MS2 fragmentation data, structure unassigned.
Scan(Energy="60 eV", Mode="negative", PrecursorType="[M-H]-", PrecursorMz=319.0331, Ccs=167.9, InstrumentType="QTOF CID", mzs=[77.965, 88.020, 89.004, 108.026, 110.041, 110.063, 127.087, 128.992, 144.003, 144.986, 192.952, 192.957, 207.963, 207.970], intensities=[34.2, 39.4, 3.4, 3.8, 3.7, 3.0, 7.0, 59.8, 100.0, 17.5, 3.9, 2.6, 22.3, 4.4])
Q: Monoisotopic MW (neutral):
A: 320.0398
Q: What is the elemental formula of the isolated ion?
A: C12H13ClFN2O3S-
Q: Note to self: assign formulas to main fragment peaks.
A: 128.992 C6H3ClF-; 127.087 C6H11N2O-; 77.965 NO2S-
Q: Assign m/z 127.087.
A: C6H11N2O-
Q: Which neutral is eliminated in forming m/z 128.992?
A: C6H10N2O3S
Q: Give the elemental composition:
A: C12H14ClFN2O3S
Q: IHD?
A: 6
Q: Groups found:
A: amide; sulfonamide; benzene ring; aryl fluoride; aryl chloride
Q: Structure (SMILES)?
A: O=C(N)CC1(CNS(=O)(=O)c2cc(F)cc(Cl)c2)CC1
